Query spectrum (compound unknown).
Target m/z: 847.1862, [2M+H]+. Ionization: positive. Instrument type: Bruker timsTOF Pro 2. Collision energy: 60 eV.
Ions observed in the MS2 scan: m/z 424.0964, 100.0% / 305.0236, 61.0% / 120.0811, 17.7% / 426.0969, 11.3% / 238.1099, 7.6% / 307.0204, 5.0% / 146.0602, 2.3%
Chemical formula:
C21H17N3O5S
Which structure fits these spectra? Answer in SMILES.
O=C(c1ccc(NS(=O)(=O)c2cccc([N+](=O)[O-])c2)cc1)N1CCc2ccccc21
